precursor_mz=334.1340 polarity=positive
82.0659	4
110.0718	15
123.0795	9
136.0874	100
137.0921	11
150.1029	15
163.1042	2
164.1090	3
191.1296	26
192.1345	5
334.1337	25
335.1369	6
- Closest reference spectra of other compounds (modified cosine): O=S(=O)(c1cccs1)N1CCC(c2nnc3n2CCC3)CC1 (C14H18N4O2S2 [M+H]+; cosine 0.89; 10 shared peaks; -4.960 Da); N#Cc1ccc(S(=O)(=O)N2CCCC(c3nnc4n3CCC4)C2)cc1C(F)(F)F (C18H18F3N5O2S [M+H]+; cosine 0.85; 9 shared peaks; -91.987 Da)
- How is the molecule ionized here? [M+H]+
- Which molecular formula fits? C15H19N5O2S
- Assign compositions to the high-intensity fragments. 191.1296 C10H15N4+, 150.1029 C8H12N3+, 136.0874 C7H10N3+, 110.0718 C5H8N3+, 82.0659 C5H8N+
- In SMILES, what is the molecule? O=S(=O)(c1cccnc1)N1CCC(c2nnc3n2CCC3)CC1
- MS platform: Bruker timsTOF Pro 2
- Energy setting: 40 eV
- CCS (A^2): 175.8
